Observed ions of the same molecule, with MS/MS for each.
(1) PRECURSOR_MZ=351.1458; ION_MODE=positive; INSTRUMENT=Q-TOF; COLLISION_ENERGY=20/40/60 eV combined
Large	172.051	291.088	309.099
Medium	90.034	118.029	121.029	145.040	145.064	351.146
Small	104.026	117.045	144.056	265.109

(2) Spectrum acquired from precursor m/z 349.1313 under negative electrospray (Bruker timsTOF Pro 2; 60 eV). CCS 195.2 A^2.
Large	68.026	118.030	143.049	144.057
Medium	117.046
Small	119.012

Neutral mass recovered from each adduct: 350.1385 from 351.1458 as [M+H]+; 350.1386 from 349.1313 as [M-H]-.
Formula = C19H18N4O3
Fragments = from the [M+H]+ precursor, 309.099 C16H13N4O3+; 291.088 C16H11N4O2+; 172.051 C9H6N3O+; 145.064 C10H9O+; 118.029 C7H4NO+
Smiles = CC(C)OC(=O)c1ccc(NC(=O)c2ccc(-n3cncn3)cc2)cc1
Name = propan-2-yl 4-[4-(1H-1,2,4-triazol-1-yl)benzamido]benzoate
